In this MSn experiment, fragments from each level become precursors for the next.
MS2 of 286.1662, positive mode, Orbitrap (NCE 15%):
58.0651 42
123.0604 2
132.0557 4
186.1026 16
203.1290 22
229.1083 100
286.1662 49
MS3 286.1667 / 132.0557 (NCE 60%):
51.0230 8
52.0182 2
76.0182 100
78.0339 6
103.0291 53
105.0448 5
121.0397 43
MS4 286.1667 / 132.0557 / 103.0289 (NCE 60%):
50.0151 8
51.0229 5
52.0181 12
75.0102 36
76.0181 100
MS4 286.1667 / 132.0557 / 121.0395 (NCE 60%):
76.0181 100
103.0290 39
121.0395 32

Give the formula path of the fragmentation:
C15H20N5O+, minus C8H14N2O gives C7H6N3+, minus CH3N gives C6H3N2+
1. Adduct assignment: [M+H]+
2. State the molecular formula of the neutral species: C15H19N5O
3. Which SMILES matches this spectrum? N#Cc1ccc(N2CCC(NC(=O)NC3CC3)CC2)nc1
